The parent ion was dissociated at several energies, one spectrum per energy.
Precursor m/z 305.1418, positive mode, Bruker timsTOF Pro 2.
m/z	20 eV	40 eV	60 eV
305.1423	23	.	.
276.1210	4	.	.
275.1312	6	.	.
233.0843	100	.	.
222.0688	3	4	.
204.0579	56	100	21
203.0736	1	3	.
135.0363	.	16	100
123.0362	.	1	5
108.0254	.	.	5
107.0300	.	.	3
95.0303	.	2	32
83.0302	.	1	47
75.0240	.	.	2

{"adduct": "[M+H]+", "formula": "C15H17FN4O2", "smiles": "Cc1nc(C(=O)N2COCC2(C)C)nn1-c1ccc(F)cc1"}
